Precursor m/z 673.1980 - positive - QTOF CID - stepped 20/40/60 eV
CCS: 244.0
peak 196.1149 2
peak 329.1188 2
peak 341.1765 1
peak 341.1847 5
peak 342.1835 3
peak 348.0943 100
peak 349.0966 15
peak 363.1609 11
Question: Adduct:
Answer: [2M+Na]+
Question: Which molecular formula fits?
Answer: C15H14F3N3O2
